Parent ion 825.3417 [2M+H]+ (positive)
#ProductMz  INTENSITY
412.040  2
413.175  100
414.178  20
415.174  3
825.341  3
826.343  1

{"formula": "C19H28N2O6S", "precursor_ion": "C38H57N4O12S2+", "instrument": "Bruker timsTOF Pro 2", "collision_energy": "20 eV", "ccs": "268.5"}
